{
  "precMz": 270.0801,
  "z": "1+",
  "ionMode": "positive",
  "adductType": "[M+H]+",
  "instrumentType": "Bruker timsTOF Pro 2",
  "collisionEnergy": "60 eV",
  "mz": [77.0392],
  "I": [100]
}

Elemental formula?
C12H15NO4S
Proposed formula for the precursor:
C12H16NO4S+
Peak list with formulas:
77.0392 C6H5+
Which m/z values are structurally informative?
77.0392 = phenyl
Functional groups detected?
carboxylic acid, sulfonamide, benzene ring
Proposed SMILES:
O=C(O)CN(CC1CC1)S(=O)(=O)c1ccccc1
